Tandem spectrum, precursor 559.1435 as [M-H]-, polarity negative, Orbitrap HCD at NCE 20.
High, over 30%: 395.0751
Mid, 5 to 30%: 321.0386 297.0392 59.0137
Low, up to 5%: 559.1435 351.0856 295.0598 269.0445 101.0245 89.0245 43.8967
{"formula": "C27H28O13", "np_class": "Shikimates and Phenylpropanoids / Flavonoids", "smiles": "CC1OC(c2c(O)cc3oc(-c4ccc(O)cc4)cc(=O)c3c2O)C(OC2OC(C)C(O)C(O)C2O)C(O)C1=O", "name": "Apimaysin"}
